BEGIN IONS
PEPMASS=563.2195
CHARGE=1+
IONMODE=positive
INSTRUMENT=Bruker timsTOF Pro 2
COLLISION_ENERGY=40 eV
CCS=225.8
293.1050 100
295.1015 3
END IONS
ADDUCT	[2M+Na]+
NEUTRAL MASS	270.1150
FORMULA	C11H18N4O2S
RDBE	5
